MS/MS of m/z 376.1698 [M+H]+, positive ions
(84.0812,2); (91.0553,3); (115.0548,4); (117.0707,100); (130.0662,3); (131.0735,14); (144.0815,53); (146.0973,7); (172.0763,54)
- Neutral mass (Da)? 375.1617
- Elemental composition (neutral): C19H25N3O3S
- Interpreted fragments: 172.0763 C11H10NO+, 146.0973 C10H12N+, 144.0815 C10H10N+, 131.0735 C9H9N+, 130.0662 C9H8N+, 115.0548 C9H7+
- What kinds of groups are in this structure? amide; sulfonamide; benzene ring; indole; piperidine
- Structure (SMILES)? C(=O)(NC1CCCN(S(=O)(=O)C2CC2)C1)c1cc2c(C)c(C)ccc2[nH]1
- Instrument: Bruker timsTOF Pro 2
- Collision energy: 60 eV
- CCS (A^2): 190.6
